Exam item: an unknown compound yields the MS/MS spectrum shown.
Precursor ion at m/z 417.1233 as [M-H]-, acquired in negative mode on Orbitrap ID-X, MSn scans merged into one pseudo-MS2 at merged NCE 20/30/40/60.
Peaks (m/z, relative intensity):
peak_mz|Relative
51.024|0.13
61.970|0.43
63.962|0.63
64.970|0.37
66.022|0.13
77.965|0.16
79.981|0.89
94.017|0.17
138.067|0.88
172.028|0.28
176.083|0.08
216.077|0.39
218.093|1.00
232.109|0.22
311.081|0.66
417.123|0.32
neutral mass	418.1311
precursor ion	C19H21N4O5S-
fragments	311.081 C12H15N4O4S-, 218.093 C11H12N3O2-, 216.077 C11H10N3O2-, 138.067 C6H8N3O-, 79.981 H2NO2S-, 64.970 HO2S-, 63.962 O2S-, 61.970 NOS-
formula	C19H22N4O5S
rdbe	11
groups	amide, methoxy, sulfonamide, benzene ring, furan, pyrazole
name	5-(4-{[(2-METHOXYPHENYL)METHYL]SULFAMOYL}-5-METHYLFURAN-2-YL)-N,N-DIMETHYL-1H-PYRAZOLE-4-CARBOXAMIDE
smiles	COc1ccccc1CNS(=O)(=O)c1cc(-c2[nH]ncc2C(=O)N(C)C)oc1C
